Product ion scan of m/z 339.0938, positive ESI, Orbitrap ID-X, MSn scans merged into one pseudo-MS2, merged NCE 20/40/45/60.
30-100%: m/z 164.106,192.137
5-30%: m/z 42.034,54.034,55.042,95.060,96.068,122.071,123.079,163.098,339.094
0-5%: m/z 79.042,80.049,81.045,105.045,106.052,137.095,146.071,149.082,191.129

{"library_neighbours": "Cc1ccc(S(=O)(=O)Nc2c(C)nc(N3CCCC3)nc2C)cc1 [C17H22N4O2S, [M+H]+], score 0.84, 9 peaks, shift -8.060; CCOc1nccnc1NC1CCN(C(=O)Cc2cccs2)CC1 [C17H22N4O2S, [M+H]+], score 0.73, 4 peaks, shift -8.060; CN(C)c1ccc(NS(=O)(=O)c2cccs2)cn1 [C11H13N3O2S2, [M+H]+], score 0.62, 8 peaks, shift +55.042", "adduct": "[M+H]+", "neutral_mass": "338.0871", "formula": "C14H18N4O2S2", "smiles": "Cc1nc(N2CCCC2)nc(C)c1NS(=O)(=O)c1cccs1"}
